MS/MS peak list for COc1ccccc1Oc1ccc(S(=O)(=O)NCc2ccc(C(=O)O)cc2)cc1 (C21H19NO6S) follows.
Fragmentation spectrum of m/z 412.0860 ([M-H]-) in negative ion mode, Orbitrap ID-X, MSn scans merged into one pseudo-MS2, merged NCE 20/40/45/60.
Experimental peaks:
#1 93.0345,90 C6H5O-
#2 108.0217,46 C6H4O2-
#3 109.0295,100 C6H5O2-
#4 185.0605,59 C12H9O2-
#5 249.0220,44 C12H9O4S-
#6 262.0540,89 C13H12NO3S-
#7 353.0723,35 C19H15NO4S-
#8 412.0854,60 C21H18NO6S-
